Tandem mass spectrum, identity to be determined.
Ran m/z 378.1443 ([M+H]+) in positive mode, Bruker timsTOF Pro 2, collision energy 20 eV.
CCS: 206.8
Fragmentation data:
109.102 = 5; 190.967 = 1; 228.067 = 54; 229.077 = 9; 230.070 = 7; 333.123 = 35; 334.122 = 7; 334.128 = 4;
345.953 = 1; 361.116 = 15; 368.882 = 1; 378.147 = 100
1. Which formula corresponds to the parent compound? C21H19N3O4
2. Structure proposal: c1(C(=O)Nc2ccc(CC(N)=O)cc2)ccc(C)c(NC(=O)c2ccco2)c1
